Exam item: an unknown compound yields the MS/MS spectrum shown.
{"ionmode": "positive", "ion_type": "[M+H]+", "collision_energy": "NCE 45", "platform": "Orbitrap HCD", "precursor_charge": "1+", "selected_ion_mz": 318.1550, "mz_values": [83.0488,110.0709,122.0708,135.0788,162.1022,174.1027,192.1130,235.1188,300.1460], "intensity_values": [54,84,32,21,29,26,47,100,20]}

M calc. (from [M+H]+): 318.1550 - 1.0073 = 317.1477 Da
5 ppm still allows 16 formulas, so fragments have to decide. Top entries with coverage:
C9H20N9O2P -0.1 ppm, 95%
C10H20ClN9O -0.7 ppm, 89%
C15H19N5O3 -3.4 ppm, 100%
The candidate C15H19N5O3 wins on explained fragment intensity; error -3.4 ppm, RDBE 9.
Taking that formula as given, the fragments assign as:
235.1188 C11H15N4O2+, loss of C4H5NO
192.1130 C10H14N3O+, loss of C5H6N2O2
122.0708 C6H8N3+, loss of C9H12N2O3
110.0709 C5H8N3+, loss of C10H12N2O3
83.0488 C5H7O+, loss of C10H13N5O2
Spectrum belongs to 5-methyl-N-[(3S,4S)-3-[(2-methylpyrimidin-4-yl)amino]oxan-4-yl]-1,2-oxazole-3-carboxamide (C15H19N5O3); structure given as Cc1nccc(NC2COCCC2NC(=O)c2cc(C)on2)n1.
